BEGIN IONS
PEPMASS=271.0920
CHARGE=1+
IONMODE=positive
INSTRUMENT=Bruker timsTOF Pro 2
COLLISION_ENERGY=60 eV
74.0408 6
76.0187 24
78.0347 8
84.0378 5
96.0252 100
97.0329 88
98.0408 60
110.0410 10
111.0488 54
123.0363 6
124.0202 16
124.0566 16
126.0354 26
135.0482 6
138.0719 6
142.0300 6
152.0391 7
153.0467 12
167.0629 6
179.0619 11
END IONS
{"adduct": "[M+H]+", "neutral_mass": "270.0838", "formula": "C12H15FN2O2S", "groups": "amide; pyridine; aryl fluoride", "smiles": "CC1(C)CN(C(=O)c2cncc(F)c2)CCS1=O"}
